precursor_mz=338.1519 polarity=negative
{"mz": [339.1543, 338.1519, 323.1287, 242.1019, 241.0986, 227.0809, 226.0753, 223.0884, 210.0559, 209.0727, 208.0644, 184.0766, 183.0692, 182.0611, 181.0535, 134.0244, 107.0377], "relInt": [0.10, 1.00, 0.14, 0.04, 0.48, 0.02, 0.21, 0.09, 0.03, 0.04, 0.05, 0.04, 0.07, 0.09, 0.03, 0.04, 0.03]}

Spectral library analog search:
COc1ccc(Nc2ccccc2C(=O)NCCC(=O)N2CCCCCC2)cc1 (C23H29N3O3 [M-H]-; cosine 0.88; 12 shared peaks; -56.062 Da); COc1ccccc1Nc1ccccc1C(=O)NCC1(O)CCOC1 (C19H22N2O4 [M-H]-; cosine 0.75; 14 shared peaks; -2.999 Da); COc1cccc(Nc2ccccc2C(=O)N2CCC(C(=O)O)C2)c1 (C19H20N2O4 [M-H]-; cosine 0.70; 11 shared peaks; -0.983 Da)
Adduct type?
[M-H]-
State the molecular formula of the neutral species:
C19H21N3O3
Fragment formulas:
323.1287 C18H17N3O3-; 241.0986 C14H13N2O2-; 226.0753 C13H10N2O2-; 223.0884 C14H11N2O-; 182.0611 C12H8NO-
Proposed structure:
COc1ccccc1Nc1ccccc1C(=O)N1CCC(C(N)=O)C1
MS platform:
Bruker timsTOF Pro 2
CE:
20/40/60 eV combined
CCS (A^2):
178.7
